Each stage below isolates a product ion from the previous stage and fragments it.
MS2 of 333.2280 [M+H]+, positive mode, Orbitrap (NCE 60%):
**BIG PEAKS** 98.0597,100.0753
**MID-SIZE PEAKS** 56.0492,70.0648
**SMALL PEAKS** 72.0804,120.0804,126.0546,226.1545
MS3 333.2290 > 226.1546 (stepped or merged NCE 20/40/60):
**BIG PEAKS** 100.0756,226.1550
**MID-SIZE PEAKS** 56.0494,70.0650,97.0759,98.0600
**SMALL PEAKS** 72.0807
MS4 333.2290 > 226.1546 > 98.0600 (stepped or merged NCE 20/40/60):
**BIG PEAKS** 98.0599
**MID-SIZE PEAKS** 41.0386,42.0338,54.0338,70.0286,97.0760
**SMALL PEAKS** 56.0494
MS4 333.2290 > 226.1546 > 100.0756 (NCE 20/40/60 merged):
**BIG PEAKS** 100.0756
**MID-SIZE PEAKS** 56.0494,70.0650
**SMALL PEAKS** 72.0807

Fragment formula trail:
C18H29N4O2+ -(C7H9N)-> C11H20N3O2+ -(C6H12N2O)-> C5H8NO+
C18H29N4O2+ -(C7H9N)-> C11H20N3O2+ -(C6H10N2O)-> C5H10NO+
Provide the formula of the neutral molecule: C18H28N4O2
Translate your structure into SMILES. Cc1cccc(CCN2CCN(C(=O)CN3CCOCC3)CC2)n1
